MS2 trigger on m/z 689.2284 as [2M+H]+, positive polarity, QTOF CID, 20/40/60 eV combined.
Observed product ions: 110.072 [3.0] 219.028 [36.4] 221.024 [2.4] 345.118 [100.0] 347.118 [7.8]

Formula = C17H17FN4OS
Fragments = 345.118 C17H18FN4OS+; 219.028 C12H8FOS+; 110.072 C5H8N3+
Groups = amide; benzene ring; thiophene; aryl fluoride
Smiles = Cc1sc(C(=O)NCc2nnc(C)n2C)cc1-c1ccc(F)cc1
